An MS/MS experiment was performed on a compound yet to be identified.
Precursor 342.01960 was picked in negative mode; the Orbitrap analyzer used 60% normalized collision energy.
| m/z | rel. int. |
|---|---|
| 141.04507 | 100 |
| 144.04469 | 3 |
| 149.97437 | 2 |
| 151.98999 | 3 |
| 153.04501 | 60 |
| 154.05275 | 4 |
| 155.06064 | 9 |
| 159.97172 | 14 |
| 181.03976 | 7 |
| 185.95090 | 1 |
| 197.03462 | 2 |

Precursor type [M-H]-; M(neutral) = 342.01960 + 1.0073 = 343.0269 Da.
Candidates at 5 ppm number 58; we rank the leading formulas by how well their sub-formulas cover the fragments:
C8H15ClN5O4PS -0.6 ppm, 100%
C7H9Cl2F2N9O -1.9 ppm, 100%
C16H11ClN3O2P -2.5 ppm, 100%
C17H11Cl2N3O -3.0 ppm, 100%
C10H8Cl2FN9 +1.5 ppm, 94%
Tied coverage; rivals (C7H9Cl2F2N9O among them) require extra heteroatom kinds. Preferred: C17H11Cl2N3O, -3.0 ppm, RDBE 13.
Key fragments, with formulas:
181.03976 C11H5N2O-, loss of C6H5Cl2N
159.97172 C6H4Cl2N-, loss of C11H6N2O
155.06064 C10H7N2-, loss of C7H3Cl2NO
153.04501 C10H5N2-, loss of C7H5Cl2NO
141.04507 C9H5N2-, loss of C8H5Cl2NO
Each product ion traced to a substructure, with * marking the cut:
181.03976 *C(=O)Cn1cc(C#N)c2ccccc21
159.97172 *Nc1cccc(Cl)c1Cl
155.06064 *Cn1cc(C#N)c2ccccc21
153.04501 *Cn1cc(C#N)c2ccccc21
Record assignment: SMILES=N#Cc1cn(CC(=O)Nc2cccc(Cl)c2Cl)c2ccccc12; formula=C17H11Cl2N3O
